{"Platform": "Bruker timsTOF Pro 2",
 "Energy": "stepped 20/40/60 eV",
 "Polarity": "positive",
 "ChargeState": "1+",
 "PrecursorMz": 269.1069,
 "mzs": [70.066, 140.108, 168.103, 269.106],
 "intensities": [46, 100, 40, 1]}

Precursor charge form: [M+H]+. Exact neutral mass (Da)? 268.0994. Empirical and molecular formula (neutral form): C11H16N4O2S. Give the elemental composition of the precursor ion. C11H17N4O2S+. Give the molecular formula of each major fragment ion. 168.103 C9H14NO2+; 140.108 C8H14NO+; 70.066 C4H8N+. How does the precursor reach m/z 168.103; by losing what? C2H3N3S. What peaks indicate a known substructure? 70.066 = pyrrolinium (proline/pyrrolidine immonium). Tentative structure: N(C(=O)C1CCCN1C(=O)C(C)C)c1nncs1.
